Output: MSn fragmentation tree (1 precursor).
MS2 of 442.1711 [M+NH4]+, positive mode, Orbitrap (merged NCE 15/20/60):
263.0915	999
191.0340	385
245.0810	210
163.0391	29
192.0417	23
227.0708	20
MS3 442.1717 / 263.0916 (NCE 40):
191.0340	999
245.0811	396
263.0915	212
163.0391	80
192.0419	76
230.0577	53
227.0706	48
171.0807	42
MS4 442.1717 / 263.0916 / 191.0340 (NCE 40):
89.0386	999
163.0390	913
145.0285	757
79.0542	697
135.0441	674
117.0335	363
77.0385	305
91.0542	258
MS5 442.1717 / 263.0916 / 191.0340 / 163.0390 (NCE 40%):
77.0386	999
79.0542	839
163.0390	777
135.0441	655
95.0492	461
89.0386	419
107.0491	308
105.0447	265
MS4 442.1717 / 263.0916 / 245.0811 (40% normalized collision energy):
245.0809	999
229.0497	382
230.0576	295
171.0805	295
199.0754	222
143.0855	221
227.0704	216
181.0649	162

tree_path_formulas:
C20H28NO10+, minus C6H13NO5 gives C14H15O5+, minus C4H8O gives C10H7O4+, minus CO gives C9H7O3+
C20H28NO10+, minus C6H13NO5 gives C14H15O5+, minus H2O gives C14H13O4+
FORMULA: C20H24O10
NP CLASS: Shikimates and Phenylpropanoids / Coumarins
NAME: Rutarin
SMILES: CC(C)(O)C1Cc2cc3ccc(=O)oc3c(OC3OC(CO)C(O)C(O)C3O)c2O1
